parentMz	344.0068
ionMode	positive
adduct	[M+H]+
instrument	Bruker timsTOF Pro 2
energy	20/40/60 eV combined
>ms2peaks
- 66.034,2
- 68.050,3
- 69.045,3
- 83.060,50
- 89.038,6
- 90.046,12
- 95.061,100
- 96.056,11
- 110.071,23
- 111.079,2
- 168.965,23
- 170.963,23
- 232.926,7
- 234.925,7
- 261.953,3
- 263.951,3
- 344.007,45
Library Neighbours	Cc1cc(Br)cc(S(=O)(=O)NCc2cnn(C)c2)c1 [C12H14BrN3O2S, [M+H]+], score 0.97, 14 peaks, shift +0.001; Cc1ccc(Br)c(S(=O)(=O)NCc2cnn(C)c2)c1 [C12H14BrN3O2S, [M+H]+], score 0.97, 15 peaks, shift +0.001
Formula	C12H14BrN3O2S
Fragments	168.965 C7H6Br+; 110.071 C5H8N3+; 95.061 C5H7N2+; 90.046 C7H6+; 83.060 C4H7N2+
Groups	sulfonamide; benzene ring; pyrazole; aryl bromide
Smiles	Cc1c(Br)cccc1S(=O)(=O)NCc1cnn(C)c1
